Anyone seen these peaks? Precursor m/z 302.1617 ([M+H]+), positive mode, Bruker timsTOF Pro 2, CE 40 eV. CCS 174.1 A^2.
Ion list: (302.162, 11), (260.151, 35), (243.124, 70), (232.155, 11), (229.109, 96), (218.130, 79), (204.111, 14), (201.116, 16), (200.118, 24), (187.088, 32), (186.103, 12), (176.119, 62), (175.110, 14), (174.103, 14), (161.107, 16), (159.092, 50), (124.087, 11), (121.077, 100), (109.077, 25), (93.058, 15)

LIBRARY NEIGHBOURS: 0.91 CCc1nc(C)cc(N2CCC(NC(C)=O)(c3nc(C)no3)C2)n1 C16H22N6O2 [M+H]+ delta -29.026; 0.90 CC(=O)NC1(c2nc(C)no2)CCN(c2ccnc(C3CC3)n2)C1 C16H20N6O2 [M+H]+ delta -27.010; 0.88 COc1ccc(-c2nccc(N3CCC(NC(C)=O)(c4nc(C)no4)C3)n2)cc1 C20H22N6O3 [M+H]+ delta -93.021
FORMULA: C15H19N5O2
SMILES: CC(=O)NC1(c2nc(C)no2)CCN(c2ccnc(C)c2)C1
NAME: N-[3-(3-methyl-1,2,4-oxadiazol-5-yl)-1-(2-methylpyridin-4-yl)pyrrolidin-3-yl]acetamide
